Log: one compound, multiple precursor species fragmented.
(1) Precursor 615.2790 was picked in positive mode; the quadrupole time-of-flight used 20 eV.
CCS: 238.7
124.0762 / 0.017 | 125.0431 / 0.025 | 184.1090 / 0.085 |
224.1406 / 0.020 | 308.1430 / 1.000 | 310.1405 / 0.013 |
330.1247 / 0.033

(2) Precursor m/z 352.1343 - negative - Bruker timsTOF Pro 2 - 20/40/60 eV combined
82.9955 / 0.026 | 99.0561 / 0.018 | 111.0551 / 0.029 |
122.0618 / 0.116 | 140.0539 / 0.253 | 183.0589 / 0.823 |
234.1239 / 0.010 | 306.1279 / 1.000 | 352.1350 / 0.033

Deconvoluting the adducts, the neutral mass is 307.1359 from 615.2790 as [2M+H]+, 307.1361 from 352.1343 as [M+HCOO]-.
Best-fit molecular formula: C15H21N3O2S. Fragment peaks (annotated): from the [M+HCOO]- precursor, 306.1279 C15H20N3O2S-, 183.0589 C8H11N2OS-, 140.0539 C7H10NS-, 122.0618 C7H8NO-. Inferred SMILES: CCC(NC(=O)NC1CC(=O)N(C2CC2)C1)c1cccs1.
